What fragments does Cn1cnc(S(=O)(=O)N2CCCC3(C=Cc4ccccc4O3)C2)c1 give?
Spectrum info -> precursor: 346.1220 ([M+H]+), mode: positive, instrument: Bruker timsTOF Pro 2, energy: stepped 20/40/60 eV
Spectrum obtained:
83.061 14 C4H7N2+
131.049 11 C9H7O+
145.007 8 C4H5N2O2S+
145.066 7 C10H9O+
147.023 18
172.076 16 C11H10NO+
200.107 36 C13H14NO+
346.123 100 C17H20N3O3S+
Ion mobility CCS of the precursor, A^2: 175.5
